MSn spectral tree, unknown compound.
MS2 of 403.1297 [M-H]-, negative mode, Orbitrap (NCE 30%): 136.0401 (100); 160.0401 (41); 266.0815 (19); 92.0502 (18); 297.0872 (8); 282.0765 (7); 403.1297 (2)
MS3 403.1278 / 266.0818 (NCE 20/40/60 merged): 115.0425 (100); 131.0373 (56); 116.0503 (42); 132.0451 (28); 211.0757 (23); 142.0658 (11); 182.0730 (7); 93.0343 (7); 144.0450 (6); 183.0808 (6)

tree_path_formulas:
C23H19N2O5-, minus C7H7NO2 gives C16H12NO3-
- What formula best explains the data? C23H20N2O5
- Translate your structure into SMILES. O=C(O)c1ccc(NC(=O)C(Cc2ccc(O)cc2)NC(=O)c2ccccc2)cc1
- Identify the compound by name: bentiromide
